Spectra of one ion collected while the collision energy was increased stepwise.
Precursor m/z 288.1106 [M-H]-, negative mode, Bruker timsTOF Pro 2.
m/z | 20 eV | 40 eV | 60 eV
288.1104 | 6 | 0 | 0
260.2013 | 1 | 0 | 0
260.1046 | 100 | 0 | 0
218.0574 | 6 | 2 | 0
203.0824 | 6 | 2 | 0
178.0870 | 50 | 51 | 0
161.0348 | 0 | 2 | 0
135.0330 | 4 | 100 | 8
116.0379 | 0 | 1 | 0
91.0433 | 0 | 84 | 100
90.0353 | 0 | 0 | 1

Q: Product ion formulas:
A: 178.0870 C10H12NO2-; 91.0433 C6H5N-
Q: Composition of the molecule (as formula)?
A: C13H15N5O3
Q: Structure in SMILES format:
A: CCCOC(=O)c1ccc(NC(=O)Cn2cnnn2)cc1
